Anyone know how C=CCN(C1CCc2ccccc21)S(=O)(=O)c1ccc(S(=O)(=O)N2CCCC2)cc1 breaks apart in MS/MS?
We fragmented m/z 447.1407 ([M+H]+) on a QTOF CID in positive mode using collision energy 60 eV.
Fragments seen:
intense, 30-100% | 70.066; 115.055; 117.070
moderate, 5-30% | 75.024; 91.055; 116.060; 128.062; 129.071; 132.081; 132.084; 156.081; 165.070; 170.097; 172.113; 225.070
faint, 0-5% | 131.074
